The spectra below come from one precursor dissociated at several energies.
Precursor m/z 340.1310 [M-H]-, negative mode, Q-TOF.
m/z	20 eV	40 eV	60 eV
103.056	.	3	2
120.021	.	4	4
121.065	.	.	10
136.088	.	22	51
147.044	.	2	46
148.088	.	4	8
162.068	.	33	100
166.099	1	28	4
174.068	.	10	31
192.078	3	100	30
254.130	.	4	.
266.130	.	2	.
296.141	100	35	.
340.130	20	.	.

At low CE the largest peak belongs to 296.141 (C17H18N3O2-); by high CE, 162.068 (C8H8N3O-) is largest.
fragments	296.141 C17H18N3O2-, 192.078 C9H10N3O2-, 174.068 C9H8N3O-, 166.099 C8H12N3O-, 162.068 C8H8N3O-, 147.044 C9H7O2-, 136.088 C7H10N3-
formula	C18H19N3O4
smiles	O=C1OC(C(=O)Nc2cc(C3CCOCC3)[nH]n2)Cc2ccccc21
